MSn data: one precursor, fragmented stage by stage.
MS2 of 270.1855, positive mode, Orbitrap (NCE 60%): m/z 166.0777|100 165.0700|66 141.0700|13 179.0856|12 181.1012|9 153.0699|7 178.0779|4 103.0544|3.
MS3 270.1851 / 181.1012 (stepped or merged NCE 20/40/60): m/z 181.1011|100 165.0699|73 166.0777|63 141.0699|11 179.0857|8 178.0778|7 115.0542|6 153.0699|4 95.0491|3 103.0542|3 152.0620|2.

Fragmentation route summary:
C18H24NO+, minus C4H11NO gives C14H13+
Adduct: [M+H]+
Formula: C18H23NO
Smiles: Cc1ccccc1C(OCCN(C)C)c1ccccc1
Name: Lopac-O-3752
